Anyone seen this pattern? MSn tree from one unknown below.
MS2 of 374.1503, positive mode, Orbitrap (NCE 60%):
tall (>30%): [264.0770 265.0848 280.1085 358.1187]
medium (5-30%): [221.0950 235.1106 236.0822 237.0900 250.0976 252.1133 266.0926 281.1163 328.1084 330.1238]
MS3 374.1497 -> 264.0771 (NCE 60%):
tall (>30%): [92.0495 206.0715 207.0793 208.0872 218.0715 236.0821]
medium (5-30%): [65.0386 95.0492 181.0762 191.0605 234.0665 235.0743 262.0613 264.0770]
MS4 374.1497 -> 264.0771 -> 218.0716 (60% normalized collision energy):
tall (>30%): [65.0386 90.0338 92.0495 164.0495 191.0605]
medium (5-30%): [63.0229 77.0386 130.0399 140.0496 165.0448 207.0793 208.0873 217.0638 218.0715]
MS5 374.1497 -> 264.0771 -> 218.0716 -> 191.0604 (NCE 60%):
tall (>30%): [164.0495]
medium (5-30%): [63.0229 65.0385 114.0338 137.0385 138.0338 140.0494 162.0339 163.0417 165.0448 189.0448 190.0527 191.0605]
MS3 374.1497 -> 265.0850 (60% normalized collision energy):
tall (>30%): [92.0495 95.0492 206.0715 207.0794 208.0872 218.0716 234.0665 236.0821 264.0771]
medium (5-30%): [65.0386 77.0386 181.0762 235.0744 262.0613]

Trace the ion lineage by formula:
C22H20N3O3+ -(C7H10O)-> C15H10N3O2+ -(CH2O2)-> C14H8N3+ -(CHN)-> C13H7N2+
What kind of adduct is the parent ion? [M+H]+
Predicted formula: C22H19N3O3
Proposed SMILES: COc1cc2ncnc(Nc3ccc(Oc4ccccc4)cc3)c2cc1OC
